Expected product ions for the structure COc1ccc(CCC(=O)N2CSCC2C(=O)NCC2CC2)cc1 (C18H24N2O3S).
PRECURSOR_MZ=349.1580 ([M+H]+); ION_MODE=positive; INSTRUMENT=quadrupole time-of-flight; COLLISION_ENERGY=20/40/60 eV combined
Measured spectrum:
77.040 3 C6H5+
88.023 53 C3H6NS+
91.055 3 C7H7+
100.077 5 C5H10NO+
121.066 100 C8H9O+
163.076 5 C10H11O2+
170.065 4 C8H12NOS+
187.091 31 C8H15N2OS+
250.090 25 C13H16NO2S+
278.085 22 C14H16NO3S+
CCS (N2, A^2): 178.7
